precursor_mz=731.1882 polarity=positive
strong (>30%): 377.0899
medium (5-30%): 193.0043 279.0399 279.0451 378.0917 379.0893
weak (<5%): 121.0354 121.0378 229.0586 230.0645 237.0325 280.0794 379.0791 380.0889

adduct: [2M+Na]+
formula: C14H18N4O5S
rdbe: 8
smiles: CCN(C(=O)CSCC(=O)Nc1cc(C)on1)C1CC(=O)NC1=O
instrument: Bruker timsTOF Pro 2
collision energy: 60 eV
ccs: 243.7
